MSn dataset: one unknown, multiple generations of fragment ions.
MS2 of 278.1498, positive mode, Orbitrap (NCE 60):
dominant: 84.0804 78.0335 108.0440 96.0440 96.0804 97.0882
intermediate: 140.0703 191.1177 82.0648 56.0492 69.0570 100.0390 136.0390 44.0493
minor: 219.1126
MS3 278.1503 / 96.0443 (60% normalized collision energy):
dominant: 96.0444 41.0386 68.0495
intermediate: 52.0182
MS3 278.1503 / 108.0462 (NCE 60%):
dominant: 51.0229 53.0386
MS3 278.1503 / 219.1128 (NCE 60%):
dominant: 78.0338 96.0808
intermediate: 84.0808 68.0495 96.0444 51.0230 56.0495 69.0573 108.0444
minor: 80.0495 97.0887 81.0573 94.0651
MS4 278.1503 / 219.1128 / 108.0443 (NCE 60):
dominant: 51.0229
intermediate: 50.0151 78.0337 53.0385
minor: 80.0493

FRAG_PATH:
C14H20N3O3+, minus C9H14N2O2 gives C5H6NO+
C14H20N3O3+, minus C2H5NO gives C12H15N2O2+, minus C6H9NO gives C6H6NO+
Which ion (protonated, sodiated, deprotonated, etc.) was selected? [M+H]+
Which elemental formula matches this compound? C14H19N3O3
Connectivity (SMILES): CNC(=O)C1CCCCN1C(=O)COc1cccnc1
